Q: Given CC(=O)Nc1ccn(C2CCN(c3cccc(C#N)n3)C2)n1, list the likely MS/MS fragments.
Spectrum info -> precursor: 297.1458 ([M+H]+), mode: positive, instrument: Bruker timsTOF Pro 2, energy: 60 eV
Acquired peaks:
76.0181:12
103.0296:100
132.0568:7
144.0566:10
156.0560:10
157.0639:13
170.0722:6
172.0872:6
